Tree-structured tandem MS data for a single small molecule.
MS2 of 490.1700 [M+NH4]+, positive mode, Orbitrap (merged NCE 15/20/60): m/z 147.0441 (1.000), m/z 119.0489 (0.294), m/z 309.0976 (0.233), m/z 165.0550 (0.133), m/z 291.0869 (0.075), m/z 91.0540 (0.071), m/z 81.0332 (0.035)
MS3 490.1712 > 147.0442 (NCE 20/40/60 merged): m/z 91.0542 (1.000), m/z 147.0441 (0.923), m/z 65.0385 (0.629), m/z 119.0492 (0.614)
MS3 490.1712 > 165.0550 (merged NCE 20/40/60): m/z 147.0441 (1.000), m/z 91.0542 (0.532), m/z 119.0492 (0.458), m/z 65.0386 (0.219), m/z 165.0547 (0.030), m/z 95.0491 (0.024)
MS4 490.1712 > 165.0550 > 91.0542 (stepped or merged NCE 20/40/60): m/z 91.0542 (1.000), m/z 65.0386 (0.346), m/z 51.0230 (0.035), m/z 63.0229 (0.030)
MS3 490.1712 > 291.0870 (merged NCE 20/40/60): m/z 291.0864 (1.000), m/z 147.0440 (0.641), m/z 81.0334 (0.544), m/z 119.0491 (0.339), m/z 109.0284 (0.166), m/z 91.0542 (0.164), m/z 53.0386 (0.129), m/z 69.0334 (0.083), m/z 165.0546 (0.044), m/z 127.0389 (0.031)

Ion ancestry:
C24H28NO10+ -(C15H21NO8)-> C9H7O2+
C24H28NO10+ -(C15H19NO7)-> C9H9O3+ -(C2H2O3)-> C7H7+
C24H28NO10+ -(C9H13NO4)-> C15H15O6+
Determine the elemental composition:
C24H24O10
Predicted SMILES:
O=C(C=Cc1ccc(O)cc1)OCC1OC(OC(=Cc2ccccc2)C(=O)O)C(O)C(O)C1O
